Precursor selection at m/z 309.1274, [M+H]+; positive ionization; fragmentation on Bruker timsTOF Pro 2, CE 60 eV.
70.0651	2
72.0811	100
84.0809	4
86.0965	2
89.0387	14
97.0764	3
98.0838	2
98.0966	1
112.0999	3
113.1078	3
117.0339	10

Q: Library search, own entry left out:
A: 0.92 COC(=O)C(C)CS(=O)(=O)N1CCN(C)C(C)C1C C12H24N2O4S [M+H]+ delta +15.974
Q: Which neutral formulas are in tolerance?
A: C15H20N2O3S (+2.1 ppm), C12H18F2N2O5 (+5.7 ppm), C10H20F4N2O2S (+6.4 ppm), C14H23Cl2FN2 (-6.8 ppm), C12H24N2O3S2 (-8.8 ppm); 41 CHNOPSFCl formulas within 10 ppm
Q: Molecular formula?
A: C15H20N2O3S
Q: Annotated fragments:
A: 117.0339 C8H5O+; 89.0387 C7H5+; 84.0809 C5H10N+; 72.0811 C4H10N+
Q: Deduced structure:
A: CCN1CCN(S(=O)(=O)c2cccc3ccoc23)C(C)C1
